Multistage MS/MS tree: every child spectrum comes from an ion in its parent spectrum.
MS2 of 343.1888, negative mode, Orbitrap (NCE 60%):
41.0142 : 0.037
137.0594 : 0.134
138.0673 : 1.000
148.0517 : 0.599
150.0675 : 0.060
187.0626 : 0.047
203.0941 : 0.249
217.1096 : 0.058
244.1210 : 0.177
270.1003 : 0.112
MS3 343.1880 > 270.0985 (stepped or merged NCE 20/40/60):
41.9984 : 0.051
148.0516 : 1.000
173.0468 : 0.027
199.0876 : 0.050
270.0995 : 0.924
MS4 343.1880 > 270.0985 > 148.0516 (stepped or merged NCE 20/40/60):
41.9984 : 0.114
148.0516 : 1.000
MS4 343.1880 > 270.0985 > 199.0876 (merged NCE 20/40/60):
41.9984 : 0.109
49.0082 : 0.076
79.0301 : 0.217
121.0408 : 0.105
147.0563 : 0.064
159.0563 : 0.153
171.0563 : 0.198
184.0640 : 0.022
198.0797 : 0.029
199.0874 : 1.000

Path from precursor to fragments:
C17H23N6O2- -(C4H11N)-> C13H12N5O2- -(C6H6N2O)-> C7H6N3O-
Q: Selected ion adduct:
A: [M-H]-
Q: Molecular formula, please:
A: C17H24N6O2
Q: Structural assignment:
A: Cc1nc(-n2nc(C3CC3)cc2NC(=O)NC(C)(C)C)[nH]c(=O)c1C
